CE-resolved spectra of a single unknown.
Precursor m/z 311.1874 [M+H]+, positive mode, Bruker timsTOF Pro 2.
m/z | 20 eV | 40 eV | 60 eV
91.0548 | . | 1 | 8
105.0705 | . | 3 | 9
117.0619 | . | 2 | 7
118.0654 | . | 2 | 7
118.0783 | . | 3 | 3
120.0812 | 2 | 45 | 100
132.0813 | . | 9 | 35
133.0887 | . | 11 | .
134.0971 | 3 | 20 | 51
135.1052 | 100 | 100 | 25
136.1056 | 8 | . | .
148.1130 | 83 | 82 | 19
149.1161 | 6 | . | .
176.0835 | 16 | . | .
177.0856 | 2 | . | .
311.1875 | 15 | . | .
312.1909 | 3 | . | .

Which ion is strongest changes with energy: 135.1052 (C9H13N+) at the low end, 120.0812 (C8H10N+) at the high end.
{"fragments": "176.0835 C9H10N3O+; 148.1130 C10H14N+; 135.1052 C9H13N+; 134.0971 C9H12N+; 133.0887 C9H11N+; 132.0813 C9H10N+; 120.0812 C8H10N+", "formula": "C18H22N4O", "smiles": "Cc1ccc(N(C)Cc2cc(-c3cnn(C)c3C)no2)c(C)c1", "name": "N-{[3-(1,5-dimethyl-1H-pyrazol-4-yl)-1,2-oxazol-5-yl]methyl}-N,2,4-trimethylaniline"}
